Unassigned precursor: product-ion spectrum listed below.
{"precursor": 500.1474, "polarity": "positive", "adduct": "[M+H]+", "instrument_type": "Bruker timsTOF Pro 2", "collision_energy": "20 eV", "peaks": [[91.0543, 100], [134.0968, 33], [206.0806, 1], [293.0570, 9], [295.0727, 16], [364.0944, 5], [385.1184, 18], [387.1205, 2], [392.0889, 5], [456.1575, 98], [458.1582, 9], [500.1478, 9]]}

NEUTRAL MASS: 499.1389
DIAGNOSTIC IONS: 91.0543 = benzyl/tropylium
FORMULA: C22H24F3N3O5S
SMILES: CC(NC(=O)OCc1ccccc1)C(=O)N1CCN(S(=O)(=O)c2cccc(C(F)(F)F)c2)CC1
